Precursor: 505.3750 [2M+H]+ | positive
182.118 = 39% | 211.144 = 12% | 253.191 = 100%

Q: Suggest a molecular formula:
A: C14H24N2O2
Q: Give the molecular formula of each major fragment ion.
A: 253.191 C14H25N2O2+; 211.144 C11H19N2O2+; 182.118 C10H16NO2+
Q: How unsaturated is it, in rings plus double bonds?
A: 4
Q: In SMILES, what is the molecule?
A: C1(C)(C)CCN(C(=O)C2CC(=O)N(C(C)C)C2)C1
Q: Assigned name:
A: 4-(3,3-dimethylpyrrolidine-1-carbonyl)-1-(propan-2-yl)pyrrolidin-2-one
Q: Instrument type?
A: Bruker timsTOF Pro 2
Q: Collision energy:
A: 40 eV
Q: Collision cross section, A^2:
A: 229.5
